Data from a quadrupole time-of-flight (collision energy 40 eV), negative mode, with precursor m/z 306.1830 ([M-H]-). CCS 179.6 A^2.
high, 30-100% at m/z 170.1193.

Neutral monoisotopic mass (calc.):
307.1896
Empirical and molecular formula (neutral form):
C16H25N3O3
Precursor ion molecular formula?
C16H24N3O3-
Fragment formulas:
170.1193 C9H16NO2-
Putative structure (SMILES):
Cc1n[nH]c(C)c1CC(=O)NC(CC1CCCCC1)C(=O)O
